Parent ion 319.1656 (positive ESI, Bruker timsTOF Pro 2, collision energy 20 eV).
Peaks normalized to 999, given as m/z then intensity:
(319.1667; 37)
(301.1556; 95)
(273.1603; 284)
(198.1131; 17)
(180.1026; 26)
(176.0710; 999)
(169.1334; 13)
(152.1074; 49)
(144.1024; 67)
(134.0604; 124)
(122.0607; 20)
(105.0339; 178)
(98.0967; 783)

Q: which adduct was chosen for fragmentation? [M+H]+. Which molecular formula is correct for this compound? C17H22N2O4. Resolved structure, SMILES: O=C(CCNC(=O)c1ccccc1)NC1(C(=O)O)CCCCC1.
